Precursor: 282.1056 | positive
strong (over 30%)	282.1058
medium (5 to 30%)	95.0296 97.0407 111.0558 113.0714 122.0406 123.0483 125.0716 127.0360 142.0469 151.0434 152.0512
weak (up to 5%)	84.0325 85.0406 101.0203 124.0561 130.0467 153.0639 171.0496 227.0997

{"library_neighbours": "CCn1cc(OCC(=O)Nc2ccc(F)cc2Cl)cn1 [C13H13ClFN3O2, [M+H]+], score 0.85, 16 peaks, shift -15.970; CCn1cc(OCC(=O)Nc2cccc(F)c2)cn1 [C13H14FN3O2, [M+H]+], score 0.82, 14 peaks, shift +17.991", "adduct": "[M+H]+", "formula": "C13H13F2N3O2", "smiles": "O=C(COc1cnn(CC)c1)Nc1ccc(F)cc1F", "name": "N-(2,4-difluorophenyl)-2-[(1-ethyl-1H-pyrazol-4-yl)oxy]acetamide", "instrument": "Bruker timsTOF Pro 2", "collision_energy": "20/40/60 eV combined", "ccs": "166.9"}
